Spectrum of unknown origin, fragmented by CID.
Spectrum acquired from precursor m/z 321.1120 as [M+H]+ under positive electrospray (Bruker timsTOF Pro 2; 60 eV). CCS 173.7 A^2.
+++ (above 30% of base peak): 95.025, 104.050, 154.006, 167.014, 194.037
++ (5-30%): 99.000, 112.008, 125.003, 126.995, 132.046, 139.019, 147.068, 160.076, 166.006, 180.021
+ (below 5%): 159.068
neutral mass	320.1040
precursor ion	C15H18ClN4O2+
fragments	194.037 C10H9ClNO+, 180.021 C9H7ClNO+, 154.006 C7H5ClNO+, 104.050 C7H6N+, 95.025 C4H3N2O+
formula	C15H17ClN4O2
rdbe	9
groups	amide; methoxy; aniline nitrogen; benzene ring; pyrrolidine; pyrazole; aryl chloride
smiles	COc1ccc(Cl)cc1N1CCC(NC(=O)c2cc[nH]n2)C1
name	N-[1-(5-chloro-2-methoxyphenyl)pyrrolidin-3-yl]-1H-pyrazole-3-carboxamide
